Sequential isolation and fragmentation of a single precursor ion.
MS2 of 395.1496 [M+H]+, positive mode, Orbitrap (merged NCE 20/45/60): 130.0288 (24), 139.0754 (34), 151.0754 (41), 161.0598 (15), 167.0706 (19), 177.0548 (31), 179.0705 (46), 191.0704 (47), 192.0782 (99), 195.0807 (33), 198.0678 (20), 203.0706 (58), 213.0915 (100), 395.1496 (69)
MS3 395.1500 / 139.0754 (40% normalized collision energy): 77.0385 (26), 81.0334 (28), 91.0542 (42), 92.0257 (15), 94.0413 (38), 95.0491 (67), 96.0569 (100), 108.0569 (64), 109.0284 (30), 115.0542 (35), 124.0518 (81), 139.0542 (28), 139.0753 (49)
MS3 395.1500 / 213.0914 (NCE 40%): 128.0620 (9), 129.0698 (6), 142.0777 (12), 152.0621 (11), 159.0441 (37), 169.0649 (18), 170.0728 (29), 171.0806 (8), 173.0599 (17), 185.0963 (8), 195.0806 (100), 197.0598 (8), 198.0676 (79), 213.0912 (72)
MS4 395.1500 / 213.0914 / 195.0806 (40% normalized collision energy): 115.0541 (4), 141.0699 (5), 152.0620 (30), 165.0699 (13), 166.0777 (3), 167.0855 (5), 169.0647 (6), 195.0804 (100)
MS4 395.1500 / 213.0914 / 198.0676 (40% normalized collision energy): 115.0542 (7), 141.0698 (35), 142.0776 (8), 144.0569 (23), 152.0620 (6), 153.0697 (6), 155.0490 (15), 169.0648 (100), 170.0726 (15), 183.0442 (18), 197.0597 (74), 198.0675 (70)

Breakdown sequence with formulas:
C23H23O6+, minus C15H12O4 gives C8H11O2+
C23H23O6+, minus C9H10O4 gives C14H13O2+, minus H2O gives C14H11O+
C23H23O6+, minus C9H10O4 gives C14H13O2+, minus CH3 gives C13H10O2+
Formula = C23H22O6
Class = Isoflavonoids / Rotenoids
Name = Deguelin
Smiles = COc1cc2c(cc1OC)C1C(=O)c3ccc4c(c3OC1CO2)C=CC(C)(C)O4
Reported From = Tephrosia vogelii, Tephrosia strigosa, Tephrosia purpurea, Tephrosia nitens, among others
